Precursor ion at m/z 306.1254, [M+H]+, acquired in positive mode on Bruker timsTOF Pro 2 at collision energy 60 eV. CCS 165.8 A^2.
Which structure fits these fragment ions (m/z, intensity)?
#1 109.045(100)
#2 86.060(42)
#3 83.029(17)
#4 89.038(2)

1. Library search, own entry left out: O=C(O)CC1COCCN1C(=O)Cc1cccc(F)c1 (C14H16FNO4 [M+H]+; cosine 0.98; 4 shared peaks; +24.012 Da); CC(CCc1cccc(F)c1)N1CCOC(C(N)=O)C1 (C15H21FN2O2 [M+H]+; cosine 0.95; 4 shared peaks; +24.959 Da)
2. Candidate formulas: C10H19F4N3OS (-1.2 ppm), C15H16FN3O3 (+1.8 ppm), C12H21Cl2N5 (+2.4 ppm); 41 CHNOPSFCl formulas within 10 ppm
3. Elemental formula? C15H16FN3O3
4. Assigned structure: O1CCN(C(=O)Cc2ccccc2F)C(c2noc(C)n2)C1
